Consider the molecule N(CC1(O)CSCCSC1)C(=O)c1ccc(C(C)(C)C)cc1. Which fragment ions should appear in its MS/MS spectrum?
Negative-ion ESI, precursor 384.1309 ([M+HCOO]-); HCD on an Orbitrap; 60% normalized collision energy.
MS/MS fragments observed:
|ProductMz|intensity (%)|
|-----|-----|
|44.998|100|
|58.996|37|
|107.050|3|
|175.112|3|
|176.107|10|
|214.123|14|
|230.118|5|
|232.134|11|
|244.134|5|
|260.111|3|
|292.083|2|
